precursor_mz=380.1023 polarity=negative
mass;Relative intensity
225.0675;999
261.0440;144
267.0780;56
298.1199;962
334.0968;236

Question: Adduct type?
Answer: [M+HCOO]-
Question: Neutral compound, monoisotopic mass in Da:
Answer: 335.1037
Question: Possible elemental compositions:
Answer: C16H18ClN3O3 (+1.3 ppm), C14H22FNO3S2 (+4.7 ppm), C15H15F2N5S (+7.4 ppm); 72 CHNOPSFCl formulas within 10 ppm
Question: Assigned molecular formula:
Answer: C16H18ClN3O3
Question: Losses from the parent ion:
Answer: CH2O2 (formic acid from the adduct) to 334.0968
Question: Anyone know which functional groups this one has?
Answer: amide, alcohol, nitrile, benzene ring, piperidine, aryl chloride
Question: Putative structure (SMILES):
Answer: CNC(=O)CC1(O)CCCN(C(=O)c2cc(C#N)ccc2Cl)C1
Question: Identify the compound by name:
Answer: 2-[1-(2-chloro-5-cyanobenzoyl)-3-hydroxypiperidin-3-yl]-N-methylacetamide
Question: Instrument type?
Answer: Bruker timsTOF Pro 2
Question: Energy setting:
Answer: 20 eV
Question: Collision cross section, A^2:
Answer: 180.7
